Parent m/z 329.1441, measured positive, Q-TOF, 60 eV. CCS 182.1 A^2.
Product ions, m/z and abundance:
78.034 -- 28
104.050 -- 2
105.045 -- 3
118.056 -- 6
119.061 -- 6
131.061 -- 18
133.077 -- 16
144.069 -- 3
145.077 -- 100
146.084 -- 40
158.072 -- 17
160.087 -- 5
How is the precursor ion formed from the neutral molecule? [M+H]+
Can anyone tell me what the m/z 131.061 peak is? C8H7N2+
What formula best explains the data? C17H20N4OS
Best-matching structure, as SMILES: Cc1nc2ccccn2c1CSc1nnc(C2CCCCC2)o1
Exam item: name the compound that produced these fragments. 2-cyclohexyl-5-[({2-methylimidazo[1,2-a]pyridin-3-yl}methyl)sulfanyl]-1,3,4-oxadiazole
